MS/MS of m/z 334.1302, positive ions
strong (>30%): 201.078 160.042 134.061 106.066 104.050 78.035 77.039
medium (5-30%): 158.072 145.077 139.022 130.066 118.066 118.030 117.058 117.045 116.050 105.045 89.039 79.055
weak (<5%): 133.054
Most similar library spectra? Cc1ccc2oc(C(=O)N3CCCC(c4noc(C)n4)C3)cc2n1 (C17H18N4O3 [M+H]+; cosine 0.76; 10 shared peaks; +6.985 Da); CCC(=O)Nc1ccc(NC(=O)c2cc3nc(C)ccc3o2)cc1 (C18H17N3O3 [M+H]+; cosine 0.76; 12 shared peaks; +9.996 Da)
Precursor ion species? [M+H]+
Write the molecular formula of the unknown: C18H15N5O2
SMILES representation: c1(C)cc(NC(=O)c2cc3nc(C)ccc3o2)n(-c2ccccn2)n1
Which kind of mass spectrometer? Bruker timsTOF Pro 2
CE: 60 eV
Collision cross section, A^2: 184.3
